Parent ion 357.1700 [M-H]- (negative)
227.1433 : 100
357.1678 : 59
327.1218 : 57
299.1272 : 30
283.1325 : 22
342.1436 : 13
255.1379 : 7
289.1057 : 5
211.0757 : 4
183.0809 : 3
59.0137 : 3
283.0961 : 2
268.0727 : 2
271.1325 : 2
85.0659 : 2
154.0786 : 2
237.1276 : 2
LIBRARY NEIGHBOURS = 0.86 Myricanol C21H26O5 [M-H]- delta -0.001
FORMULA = C21H26O5
CLASS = Phenylpropanoids and polyketides > Diarylheptanoids > Cyclic diarylheptanoids
SMILES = COc1c2cc(c(O)c1OC)-c1cc(ccc1O)CCC(O)CCCC2
INSTRUMENT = Orbitrap ID-X, MSn scans merged into one pseudo-MS2
COLLISION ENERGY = NCE 20/40/45/60 merged
